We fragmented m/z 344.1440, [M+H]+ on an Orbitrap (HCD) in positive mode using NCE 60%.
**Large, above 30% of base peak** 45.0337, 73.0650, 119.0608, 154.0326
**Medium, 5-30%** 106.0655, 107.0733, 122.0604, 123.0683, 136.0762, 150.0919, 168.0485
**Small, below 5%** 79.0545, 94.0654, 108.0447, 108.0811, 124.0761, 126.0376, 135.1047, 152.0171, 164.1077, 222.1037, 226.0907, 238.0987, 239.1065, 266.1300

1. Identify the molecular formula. C18H21N3O2S
2. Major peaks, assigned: 154.0326 C7H8NOS+; 150.0919 C9H12NO+; 119.0608 C7H7N2+; 73.0650 C4H9O+; 45.0337 C2H5O+
3. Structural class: Organoheterocyclic compounds > Benzimidazoles
4. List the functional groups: methoxy; thioether; benzene ring; pyridine; imidazole
5. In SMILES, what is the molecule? COCCCOc1ccnc(CSc2nc3ccccc3[nH]2)c1C
